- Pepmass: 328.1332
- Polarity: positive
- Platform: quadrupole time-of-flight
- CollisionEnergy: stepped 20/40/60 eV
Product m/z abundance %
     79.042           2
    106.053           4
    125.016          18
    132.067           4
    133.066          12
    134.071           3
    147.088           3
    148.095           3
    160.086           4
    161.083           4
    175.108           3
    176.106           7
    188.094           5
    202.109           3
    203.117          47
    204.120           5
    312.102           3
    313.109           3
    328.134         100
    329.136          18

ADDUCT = [M+H]+
FORMULA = C17H18ClN5
FRAGMENTS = 203.117 C10H13N5+; 202.109 C10H12N5+; 188.094 C9H10N5+; 125.016 C7H6Cl+
SMILES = CN(C)c1ncn(-c2cccc(NCc3cccc(Cl)c3)c2)n1
